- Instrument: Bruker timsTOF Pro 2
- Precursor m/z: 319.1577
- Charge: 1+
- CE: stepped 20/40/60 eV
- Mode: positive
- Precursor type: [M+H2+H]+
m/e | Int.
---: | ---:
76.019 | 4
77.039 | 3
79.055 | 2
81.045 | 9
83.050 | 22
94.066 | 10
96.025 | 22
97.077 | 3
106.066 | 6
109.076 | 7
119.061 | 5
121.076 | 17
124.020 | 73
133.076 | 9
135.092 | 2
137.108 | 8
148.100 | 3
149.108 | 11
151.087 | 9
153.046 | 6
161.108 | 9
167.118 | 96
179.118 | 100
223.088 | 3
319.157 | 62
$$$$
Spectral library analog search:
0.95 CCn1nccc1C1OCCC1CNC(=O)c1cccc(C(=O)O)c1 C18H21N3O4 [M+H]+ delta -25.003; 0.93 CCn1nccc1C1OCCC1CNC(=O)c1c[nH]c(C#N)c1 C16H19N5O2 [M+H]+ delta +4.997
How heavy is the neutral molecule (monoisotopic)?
316.1358
Formulas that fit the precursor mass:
C14H22FN2O3P (-1.4 ppm), C16H20N4OS (-3.2 ppm), C12H22F2O7 (+4.5 ppm); 46 CHNOPSFCl formulas within 10 ppm
Formula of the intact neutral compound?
C16H20N4OS
Exercise: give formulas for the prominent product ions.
179.118 C10H15N2O+, 149.108 C9H13N2+, 94.066 C6H8N+
Diagnostic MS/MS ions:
77.039 = phenyl
Output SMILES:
Oc1ccc(CN2CCN(c3nnc(C4CC4)s3)CC2)cc1
